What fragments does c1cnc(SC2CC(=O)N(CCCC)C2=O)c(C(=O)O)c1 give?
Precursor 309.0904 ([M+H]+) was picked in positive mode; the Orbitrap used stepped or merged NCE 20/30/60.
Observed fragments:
57.0699 (88, C4H9+), 80.0131 (153, C4H2NO+), 98.0237 (208, C4H4NO2+), 110.0060 (54, C5H4NS+), 111.0139 (21, C5H5NS+), 128.0166 (73, C5H6NOS+), 136.0217 (87, C7H6NS+), 138.0009 (712, C6H4NOS+), 154.0863 (338, C8H12NO2+), 156.0114 (999, C6H6NO2S+), 164.0167 (90, C8H6NOS+), 180.0118 (76, C8H6NO2S+), 208.0064 (78, C9H6NO3S+), 217.0067 (21, C10H5N2O2S+), 291.0799 (131, C14H15N2O3S+), 309.0905 (235, C14H17N2O4S+)
